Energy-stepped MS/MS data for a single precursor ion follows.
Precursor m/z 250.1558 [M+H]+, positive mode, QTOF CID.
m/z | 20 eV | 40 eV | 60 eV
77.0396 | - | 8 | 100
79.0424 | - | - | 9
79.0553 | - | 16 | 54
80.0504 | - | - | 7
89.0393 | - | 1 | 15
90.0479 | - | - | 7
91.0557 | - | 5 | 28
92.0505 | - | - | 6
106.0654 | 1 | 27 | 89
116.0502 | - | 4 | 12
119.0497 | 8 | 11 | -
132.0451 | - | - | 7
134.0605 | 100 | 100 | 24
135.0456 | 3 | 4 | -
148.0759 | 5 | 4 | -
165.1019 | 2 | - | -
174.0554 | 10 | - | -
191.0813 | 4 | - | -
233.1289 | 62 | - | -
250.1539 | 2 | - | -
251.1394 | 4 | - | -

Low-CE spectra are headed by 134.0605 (C8H8NO+); high-CE spectra are headed by 77.0396 (C6H5+).
Fragments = 233.1289 C13H17N2O2+; 134.0605 C8H8NO+; 119.0497 C8H7O+; 116.0502 C8H6N+; 106.0654 C7H8N+; 91.0557 C7H7+; 89.0393 C7H5+; 79.0553 C6H7+
Formula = C13H19N3O2
Smiles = CC(C)NC(=O)N(C)Cc1cccc(C(N)=O)c1
